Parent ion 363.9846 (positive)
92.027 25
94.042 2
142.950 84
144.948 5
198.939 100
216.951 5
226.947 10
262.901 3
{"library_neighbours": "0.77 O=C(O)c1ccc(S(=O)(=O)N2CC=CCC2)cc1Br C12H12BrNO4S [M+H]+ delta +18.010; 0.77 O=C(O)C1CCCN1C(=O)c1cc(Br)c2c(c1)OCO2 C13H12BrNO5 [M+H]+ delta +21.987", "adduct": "[M+H]+", "formula": "C12H14BrNO5S", "smiles": "CCOC1CN(S(=O)(=O)c2ccc(C(=O)O)c(Br)c2)C1", "name": "2-bromo-4-[(3-ethoxyazetidin-1-yl)sulfonyl]benzoic acid", "instrument": "Bruker timsTOF Pro 2", "collision_energy": "40 eV", "ccs": "173.7"}
